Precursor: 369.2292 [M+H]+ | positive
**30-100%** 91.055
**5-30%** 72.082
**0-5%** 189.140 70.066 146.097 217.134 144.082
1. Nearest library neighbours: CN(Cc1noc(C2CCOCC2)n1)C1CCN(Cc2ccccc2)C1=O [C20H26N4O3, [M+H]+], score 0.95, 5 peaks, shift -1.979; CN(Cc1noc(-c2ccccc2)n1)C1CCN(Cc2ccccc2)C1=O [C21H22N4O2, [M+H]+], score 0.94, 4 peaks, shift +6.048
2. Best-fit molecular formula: C21H28N4O2
3. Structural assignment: CN(Cc1noc(C2CCCCC2)n1)C1CCN(Cc2ccccc2)C1=O
4. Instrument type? Bruker timsTOF Pro 2
5. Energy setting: 60 eV
6. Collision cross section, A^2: 192.8
